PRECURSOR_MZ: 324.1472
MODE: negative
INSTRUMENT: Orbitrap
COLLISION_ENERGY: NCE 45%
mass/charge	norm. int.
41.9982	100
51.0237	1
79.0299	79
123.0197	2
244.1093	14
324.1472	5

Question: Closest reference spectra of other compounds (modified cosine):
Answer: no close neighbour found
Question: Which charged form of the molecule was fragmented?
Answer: [M-H]-
Question: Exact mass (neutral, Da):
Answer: 325.1539
Question: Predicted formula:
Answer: C17H19N5O2
Question: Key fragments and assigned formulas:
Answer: 244.1093 C13H14N3O2-, 79.0299 C4H3N2-, 41.9982 CNO-
Question: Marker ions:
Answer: 41.9982 = cyanate
Question: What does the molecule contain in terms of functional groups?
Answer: amide, aniline nitrogen, benzene ring, piperidine
Question: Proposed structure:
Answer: NC(=O)c1ccc(N2CCCCC2)c(NC(=O)c2ccnnc2)c1
